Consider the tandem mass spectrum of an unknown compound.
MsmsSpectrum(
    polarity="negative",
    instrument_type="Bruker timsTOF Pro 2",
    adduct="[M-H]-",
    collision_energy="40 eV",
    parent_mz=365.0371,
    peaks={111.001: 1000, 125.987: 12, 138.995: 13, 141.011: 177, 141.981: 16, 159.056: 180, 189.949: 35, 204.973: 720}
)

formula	C16H15ClN2O4S
smiles	COc1ccc(S(=O)(=O)N2c3ccccc3NC(=O)C2C)cc1Cl
